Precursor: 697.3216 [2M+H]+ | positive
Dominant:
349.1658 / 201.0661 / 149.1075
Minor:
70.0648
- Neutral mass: 348.1586
- Proposed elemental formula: C20H20N4O2
- Formula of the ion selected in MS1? C40H41N8O4+
- Compound: 2-{3-oxo-3-[2-(pyridin-4-yl)pyrrolidin-1-yl]propyl}-3,4-dihydroquinazolin-4-one
- Canonical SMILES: O=C(CCc1nc2ccccc2c(=O)[nH]1)N1CCCC1c1ccncc1
- Instrument: Bruker timsTOF Pro 2
- Collision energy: 20/40/60 eV combined
- CCS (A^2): 247.7
